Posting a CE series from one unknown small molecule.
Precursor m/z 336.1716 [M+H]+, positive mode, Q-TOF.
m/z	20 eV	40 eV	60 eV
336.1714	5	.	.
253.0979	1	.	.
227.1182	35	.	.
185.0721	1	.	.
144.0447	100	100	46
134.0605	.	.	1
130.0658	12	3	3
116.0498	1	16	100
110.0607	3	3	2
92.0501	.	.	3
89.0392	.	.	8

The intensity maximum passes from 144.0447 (C9H6NO+) at low energy to 116.0498 (C8H6N+) at high energy.
1. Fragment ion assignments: 227.1182 C14H15N2O+, 144.0447 C9H6NO+, 130.0658 C9H8N+, 116.0498 C8H6N+
2. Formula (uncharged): C20H21N3O2
3. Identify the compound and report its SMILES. Cc1ccc(OC2CCN(C(=O)c3cccc4[nH]ccc34)CC2)nc1
